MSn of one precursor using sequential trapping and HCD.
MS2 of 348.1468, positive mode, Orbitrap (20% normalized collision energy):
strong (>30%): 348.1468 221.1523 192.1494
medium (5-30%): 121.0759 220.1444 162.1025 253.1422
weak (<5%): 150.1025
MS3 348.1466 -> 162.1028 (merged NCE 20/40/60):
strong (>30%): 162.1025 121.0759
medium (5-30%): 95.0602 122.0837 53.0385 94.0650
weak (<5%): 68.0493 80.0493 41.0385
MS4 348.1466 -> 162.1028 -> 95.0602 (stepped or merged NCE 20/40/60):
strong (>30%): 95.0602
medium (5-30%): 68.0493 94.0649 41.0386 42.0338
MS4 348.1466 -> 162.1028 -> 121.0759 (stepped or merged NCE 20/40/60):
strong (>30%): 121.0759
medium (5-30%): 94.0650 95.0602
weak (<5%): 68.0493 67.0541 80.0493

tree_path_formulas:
C18H23ClN3O2+ -(C9H11ClO2)-> C9H12N3+ -(C4H5N)-> C5H7N2+
C18H23ClN3O2+ -(C9H11ClO2)-> C9H12N3+ -(C2H3N)-> C7H9N2+
Adduct: [M+H]+
Formula: C18H22ClN3O2
Smiles: C(=O)(N1CC(Cn2cc(C)cn2)C1)C(C)(C)Oc1ccc(Cl)cc1
